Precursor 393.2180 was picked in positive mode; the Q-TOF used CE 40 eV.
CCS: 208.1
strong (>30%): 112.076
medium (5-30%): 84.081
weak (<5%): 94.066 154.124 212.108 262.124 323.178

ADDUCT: [M+H]+
FRAGMENTS: 262.124 C18H16NO+; 212.108 C14H14NO+; 112.076 C6H10NO+; 84.081 C5H10N+
DIAGNOSTIC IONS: 84.081 = tetrahydropyridinium (piperidine type)
FORMULA: C24H28N2O3
RDBE: 12
GROUPS: amide; benzene ring; piperidine
NAME: N-[3-(2,3-dihydro-1-benzofuran-5-yl)phenyl]-1-(2-methylpropanoyl)piperidine-4-carboxamide
SMILES: c1cc(NC(=O)C2CCN(C(=O)C(C)C)CC2)cc(-c2ccc3c(c2)CCO3)c1
